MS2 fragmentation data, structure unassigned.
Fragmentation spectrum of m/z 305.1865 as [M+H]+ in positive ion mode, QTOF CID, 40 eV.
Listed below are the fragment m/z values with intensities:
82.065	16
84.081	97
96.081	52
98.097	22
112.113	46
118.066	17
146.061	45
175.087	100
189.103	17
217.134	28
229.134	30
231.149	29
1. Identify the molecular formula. C17H24N2O3
2. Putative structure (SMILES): COCC1CN(CCOc2ccc(C#N)cc2)CC(C)(C)O1
3. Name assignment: 4-{2-[6-(methoxymethyl)-2,2-dimethylmorpholin-4-yl]ethoxy}benzonitrile
